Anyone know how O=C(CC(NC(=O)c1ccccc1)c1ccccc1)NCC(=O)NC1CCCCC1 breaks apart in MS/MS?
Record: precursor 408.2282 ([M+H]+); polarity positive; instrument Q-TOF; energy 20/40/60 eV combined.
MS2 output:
mz_values = [77.0388, 83.0855, 100.1127, 101.0351, 103.0548, 105.0342, 122.0605, 131.0498, 157.1341, 183.1133, 188.0712, 210.0918, 245.1645, 252.1020, 309.1240, 408.2293]
intensity_values = [17, 7, 26, 15, 26, 100, 7, 89, 20, 9, 15, 51, 6, 70, 8, 7]
ann = ["C6H5+", "C6H11+", "C6H14N+", "C3H5N2O2+", "C8H7+", "C7H5O+", "C7H8NO+", "C9H7O+", "C8H17N2O+", "C9H15N2O2+", "C11H10NO2+", "C14H12NO+", "C15H21N2O+", "C16H14NO2+", "C18H17N2O3+", "C24H30N3O3+"]
CCS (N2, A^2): 214.7
